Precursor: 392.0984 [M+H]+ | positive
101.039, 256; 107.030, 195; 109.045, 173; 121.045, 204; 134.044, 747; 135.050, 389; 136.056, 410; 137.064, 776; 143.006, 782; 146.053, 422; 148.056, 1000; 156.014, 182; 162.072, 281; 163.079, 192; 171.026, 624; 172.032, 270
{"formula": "C19H16ClF2N3O2", "diagnostic_ions": "109.045 = fluorobenzyl", "rdbe": "12", "smiles": "N#Cc1ccc(F)c(CNC(=O)N2CCOC(c3ccc(F)c(Cl)c3)C2)c1", "instrument": "Bruker timsTOF Pro 2", "collision_energy": "60 eV", "ccs": "189.8"}
